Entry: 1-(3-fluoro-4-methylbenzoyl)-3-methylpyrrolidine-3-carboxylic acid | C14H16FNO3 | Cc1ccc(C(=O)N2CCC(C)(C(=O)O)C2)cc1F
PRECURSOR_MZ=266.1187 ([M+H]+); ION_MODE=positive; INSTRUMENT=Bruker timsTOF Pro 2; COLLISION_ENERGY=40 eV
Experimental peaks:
|mass|relative abundance|Annotation|
|---:|---:|---:|
|83.0299|7||
|109.0458|69|C7H6F+|
|137.0411|100|C8H6FO+|
CCS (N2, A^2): 158.7
